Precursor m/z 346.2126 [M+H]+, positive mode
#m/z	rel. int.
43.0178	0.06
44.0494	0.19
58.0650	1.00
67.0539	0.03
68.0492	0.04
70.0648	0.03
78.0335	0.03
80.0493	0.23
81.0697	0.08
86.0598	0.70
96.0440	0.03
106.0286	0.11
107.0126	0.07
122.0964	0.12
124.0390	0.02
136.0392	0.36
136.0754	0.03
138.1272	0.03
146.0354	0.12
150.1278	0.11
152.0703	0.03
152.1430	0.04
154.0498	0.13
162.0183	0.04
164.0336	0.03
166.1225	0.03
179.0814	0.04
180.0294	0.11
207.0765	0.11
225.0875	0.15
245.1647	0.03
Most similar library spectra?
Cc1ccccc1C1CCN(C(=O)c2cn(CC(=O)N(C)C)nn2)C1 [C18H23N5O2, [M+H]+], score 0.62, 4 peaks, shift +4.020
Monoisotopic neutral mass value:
345.2052
Identify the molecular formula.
C19H27N3O3
Can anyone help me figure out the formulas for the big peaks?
150.1278 C10H16N+, 136.0392 C7H6NO2+, 122.0964 C8H12N+, 106.0286 C6H4NO+, 86.0598 C4H8NO+, 80.0493 C5H6N+, 58.0650 C3H8N+, 44.0494 C2H6N+
Substructure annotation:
amide, pyridine, piperidine
Inferred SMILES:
CN(C)C(=O)Cn1cccc(C(=O)N2CCCC(C3CCC3)C2)c1=O
Instrument:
Orbitrap ID-X
CE:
60% (normalized)
